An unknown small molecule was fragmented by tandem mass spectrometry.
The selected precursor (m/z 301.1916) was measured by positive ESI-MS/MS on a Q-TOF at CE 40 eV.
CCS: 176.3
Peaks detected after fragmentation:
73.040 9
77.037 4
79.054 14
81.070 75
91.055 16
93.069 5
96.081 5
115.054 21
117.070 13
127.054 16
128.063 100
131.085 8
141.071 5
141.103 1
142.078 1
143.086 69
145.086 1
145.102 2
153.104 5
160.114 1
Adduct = [M+H]+
Formula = C18H24N2O2
Smiles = O=C(NCC1CCOC1c1ccccc1)NC1C=CCCC1
